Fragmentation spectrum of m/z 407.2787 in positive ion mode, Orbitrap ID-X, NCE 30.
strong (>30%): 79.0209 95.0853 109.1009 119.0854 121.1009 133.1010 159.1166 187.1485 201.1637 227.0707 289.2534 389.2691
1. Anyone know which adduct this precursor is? [M+H-2H2O]+
2. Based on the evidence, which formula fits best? C24H42O7
3. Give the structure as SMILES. CC(CCOC(=O)CCC(=O)O)CCC1(C)C(C)CCC2(C)C1CC(O)C(O)C2(C)O
